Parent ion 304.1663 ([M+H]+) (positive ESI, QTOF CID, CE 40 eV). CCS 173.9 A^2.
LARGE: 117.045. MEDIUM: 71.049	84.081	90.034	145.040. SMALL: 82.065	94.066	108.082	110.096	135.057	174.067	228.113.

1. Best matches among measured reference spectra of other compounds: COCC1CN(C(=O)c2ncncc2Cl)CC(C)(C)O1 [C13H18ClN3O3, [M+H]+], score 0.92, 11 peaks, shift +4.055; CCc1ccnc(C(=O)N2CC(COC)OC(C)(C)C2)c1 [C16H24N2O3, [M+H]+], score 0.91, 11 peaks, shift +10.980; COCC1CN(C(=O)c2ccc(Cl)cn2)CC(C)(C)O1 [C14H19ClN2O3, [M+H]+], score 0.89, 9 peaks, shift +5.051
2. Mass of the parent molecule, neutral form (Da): 303.1583
3. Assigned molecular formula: C16H21N3O3
4. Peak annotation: 228.113 C13H14N3O+; 145.040 C8H5N2O+; 117.045 C7H5N2+; 110.096 C7H12N+; 90.034 C6H4N+; 84.081 C5H10N+; 71.049 C4H7O+
5. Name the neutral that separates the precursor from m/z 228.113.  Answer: C3H8O2
6. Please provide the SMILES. COCC1CN(C(=O)c2ccc(C#N)c(C)n2)CC(C)(C)O1
